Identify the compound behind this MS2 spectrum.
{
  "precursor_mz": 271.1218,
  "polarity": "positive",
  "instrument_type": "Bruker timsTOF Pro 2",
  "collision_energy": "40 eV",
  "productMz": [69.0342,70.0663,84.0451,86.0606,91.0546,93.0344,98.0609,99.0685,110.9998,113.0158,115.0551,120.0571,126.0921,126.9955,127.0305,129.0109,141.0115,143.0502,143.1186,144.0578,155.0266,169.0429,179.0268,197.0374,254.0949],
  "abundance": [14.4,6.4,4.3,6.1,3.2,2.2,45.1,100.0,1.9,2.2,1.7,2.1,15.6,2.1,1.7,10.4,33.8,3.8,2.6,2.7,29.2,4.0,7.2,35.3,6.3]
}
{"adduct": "[M+H]+", "formula": "C13H19ClN2O2", "name": "N-(3-aminopropyl)-4-(2-chlorophenoxy)butanamide", "smiles": "N(CCCN)C(=O)CCCOc1ccccc1Cl"}
